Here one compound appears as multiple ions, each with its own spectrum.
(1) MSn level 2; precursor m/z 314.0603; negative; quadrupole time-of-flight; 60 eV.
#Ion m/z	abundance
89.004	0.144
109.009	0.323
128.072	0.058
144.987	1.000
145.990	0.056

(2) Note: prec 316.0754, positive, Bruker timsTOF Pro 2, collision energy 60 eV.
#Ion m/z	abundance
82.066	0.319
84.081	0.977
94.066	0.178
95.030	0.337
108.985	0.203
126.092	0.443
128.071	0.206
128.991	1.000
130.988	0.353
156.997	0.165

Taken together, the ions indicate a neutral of 315.0676 from 314.0603 as [M-H]-; 315.0681 from 316.0754 as [M+H]+.
formula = C14H15ClFNO4
fragments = from the [M+H]+ precursor, 128.991 C6H3ClF+; 126.092 C7H12NO+; 95.030 C6H4F+; 84.081 C5H10N+; 82.066 C5H8N+
smiles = O=C(O)C1CCCN(C(=O)COc2ccc(F)c(Cl)c2)C1
